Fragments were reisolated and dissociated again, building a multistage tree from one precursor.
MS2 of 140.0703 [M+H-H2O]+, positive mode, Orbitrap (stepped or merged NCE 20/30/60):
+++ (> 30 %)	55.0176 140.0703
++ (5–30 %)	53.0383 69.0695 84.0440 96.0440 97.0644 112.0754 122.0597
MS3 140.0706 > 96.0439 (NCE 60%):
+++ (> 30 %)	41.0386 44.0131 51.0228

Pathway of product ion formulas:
C7H10NO2+ -(C2H4O)-> C5H6NO+
Q: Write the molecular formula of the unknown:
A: C7H11NO3
Q: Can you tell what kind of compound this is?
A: Organoheterocyclic compounds > Pyrrolidines
Q: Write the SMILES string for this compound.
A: O=C(O)CCC1CCC(=O)N1
